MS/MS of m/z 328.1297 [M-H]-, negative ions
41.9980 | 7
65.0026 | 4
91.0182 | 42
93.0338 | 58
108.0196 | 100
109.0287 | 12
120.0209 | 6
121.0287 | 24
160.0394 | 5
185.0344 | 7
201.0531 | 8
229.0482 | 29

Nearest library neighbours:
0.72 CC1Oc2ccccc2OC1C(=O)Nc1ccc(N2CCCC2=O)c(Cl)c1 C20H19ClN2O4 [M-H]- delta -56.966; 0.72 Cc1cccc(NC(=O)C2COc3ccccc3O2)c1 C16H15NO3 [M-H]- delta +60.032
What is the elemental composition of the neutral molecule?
C17H19N3O4
Any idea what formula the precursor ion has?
C17H18N3O4-
Main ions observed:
229.0482 C11H7N3O3-; 201.0531 C10H7N3O2-; 121.0287 C7H5O2-; 109.0287 C6H5O2-; 108.0196 C4H2N3O-; 93.0338 C6H5O-; 91.0182 C6H3O-; 41.9980 CNO-
Fingerprint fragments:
41.9980 = cyanate
Translate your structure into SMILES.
O=C(Nc1cnn(CC2CCOCC2)c1)c1ccc2c(c1)OCO2
Which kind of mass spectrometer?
Orbitrap ID-X
Energy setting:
60% (normalized)
